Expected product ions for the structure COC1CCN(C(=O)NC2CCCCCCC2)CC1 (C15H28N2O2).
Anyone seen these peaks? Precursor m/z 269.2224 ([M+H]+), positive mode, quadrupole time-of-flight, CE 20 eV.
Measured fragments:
* 269.223 20 C15H29N2O2+
* 159.114 7 C7H15N2O2+
* 142.087 15 C7H12NO2+
* 116.108 100 C6H14NO+
* 84.081 30 C5H10N+
Ion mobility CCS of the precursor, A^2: 170.1
